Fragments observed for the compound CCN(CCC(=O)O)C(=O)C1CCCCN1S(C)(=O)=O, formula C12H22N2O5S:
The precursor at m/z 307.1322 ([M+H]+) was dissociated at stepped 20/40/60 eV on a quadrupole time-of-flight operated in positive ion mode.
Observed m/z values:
84.082 26
118.087 3
162.059 100
247.112 4
289.122 17
Collision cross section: 163.0
